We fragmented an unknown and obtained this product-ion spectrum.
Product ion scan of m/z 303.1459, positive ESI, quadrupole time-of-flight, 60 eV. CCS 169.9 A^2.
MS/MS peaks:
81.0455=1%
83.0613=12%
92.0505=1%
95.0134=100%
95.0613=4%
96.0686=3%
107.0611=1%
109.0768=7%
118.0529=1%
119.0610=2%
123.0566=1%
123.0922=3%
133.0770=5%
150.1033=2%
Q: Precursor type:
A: [M+H]+
Q: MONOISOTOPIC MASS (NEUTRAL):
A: 302.1379
Q: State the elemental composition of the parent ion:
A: C15H19N4O3+
Q: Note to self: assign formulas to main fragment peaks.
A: 109.0768 C6H9N2+, 95.0134 C5H3O2+, 83.0613 C4H7N2+
Q: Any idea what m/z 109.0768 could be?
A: C6H9N2+
Q: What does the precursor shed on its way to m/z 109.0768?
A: C9H10N2O3
Q: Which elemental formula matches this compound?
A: C15H18N4O3
Q: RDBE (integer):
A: 9
Q: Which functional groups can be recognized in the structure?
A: amide, lactam, furan, imidazole
Q: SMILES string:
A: CN1C(=O)CCC(NC(=O)c2ccoc2)C1c1nccn1C
